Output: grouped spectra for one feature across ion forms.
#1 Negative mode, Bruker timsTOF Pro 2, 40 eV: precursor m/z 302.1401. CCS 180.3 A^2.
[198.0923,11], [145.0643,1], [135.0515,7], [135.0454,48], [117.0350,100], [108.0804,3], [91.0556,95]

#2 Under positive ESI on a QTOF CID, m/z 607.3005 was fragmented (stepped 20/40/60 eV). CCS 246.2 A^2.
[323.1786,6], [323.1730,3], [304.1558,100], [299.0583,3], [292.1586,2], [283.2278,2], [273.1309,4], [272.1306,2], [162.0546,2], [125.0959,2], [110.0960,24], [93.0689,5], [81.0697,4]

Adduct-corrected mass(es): 303.1474 from 302.1401 as [M-H]-; 303.1466 from 607.3005 as [2M+H]+.
Formula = C17H21NO4
Fragments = from the [M-H]- precursor, 198.0923 C13H12NO-, 135.0454 C8H7O2-, 117.0350 C8H5O-, 91.0556 C7H7-
Smiles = c1c(CC(=O)NC2CC(OC)C23CCC3)cccc1C(=O)O
Name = 3-[({3-methoxyspiro[3.3]heptan-1-yl}carbamoyl)methyl]benzoic acid
